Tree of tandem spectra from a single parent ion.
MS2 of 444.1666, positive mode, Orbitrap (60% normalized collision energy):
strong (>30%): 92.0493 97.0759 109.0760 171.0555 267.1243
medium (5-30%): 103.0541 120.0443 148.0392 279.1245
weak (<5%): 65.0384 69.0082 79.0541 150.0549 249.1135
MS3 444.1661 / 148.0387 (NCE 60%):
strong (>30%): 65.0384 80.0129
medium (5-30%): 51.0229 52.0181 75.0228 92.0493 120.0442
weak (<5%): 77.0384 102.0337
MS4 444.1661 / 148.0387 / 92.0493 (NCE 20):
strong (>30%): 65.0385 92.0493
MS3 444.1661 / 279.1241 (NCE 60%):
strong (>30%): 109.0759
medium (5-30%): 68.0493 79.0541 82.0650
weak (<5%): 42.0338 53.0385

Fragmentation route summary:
C24H22N5O4+, minus C16H16N4O2 gives C8H6NO2+, minus C2O2 gives C6H6N+
C24H22N5O4+, minus C8H7NO3 gives C16H15N4O+
Which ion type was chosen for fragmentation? [M+H]+
Identify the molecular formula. C24H21N5O4
Predicted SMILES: Cc1cc(C)n(-c2nc(-c3ccccc3)cc(=O)n2CC(=O)Nc2ccc3c(c2)OCO3)n1
